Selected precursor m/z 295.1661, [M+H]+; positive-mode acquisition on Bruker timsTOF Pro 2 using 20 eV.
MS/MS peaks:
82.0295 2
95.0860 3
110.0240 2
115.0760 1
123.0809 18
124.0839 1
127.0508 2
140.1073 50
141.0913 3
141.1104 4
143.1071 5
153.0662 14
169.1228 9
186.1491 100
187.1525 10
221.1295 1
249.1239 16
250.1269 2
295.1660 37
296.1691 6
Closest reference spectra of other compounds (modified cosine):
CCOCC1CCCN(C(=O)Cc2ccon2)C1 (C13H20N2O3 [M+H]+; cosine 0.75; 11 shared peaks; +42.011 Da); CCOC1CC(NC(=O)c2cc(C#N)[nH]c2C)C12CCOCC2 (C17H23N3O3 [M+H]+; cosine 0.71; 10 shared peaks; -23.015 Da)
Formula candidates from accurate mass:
C8H22N8O2S (+0.6 ppm), C15H22N2O4 (+2.9 ppm), C16H23FN2S (+7.6 ppm), C12H26N2O4S (-8.5 ppm); 22 CHNOPSFCl formulas within 10 ppm
Provide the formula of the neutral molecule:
C15H22N2O4
What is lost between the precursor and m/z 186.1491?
C5H3NO2
Count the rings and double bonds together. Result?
6
Candidate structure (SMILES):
CCOC(=O)C1CCC(C)N(C(=O)Cc2ccon2)C1C
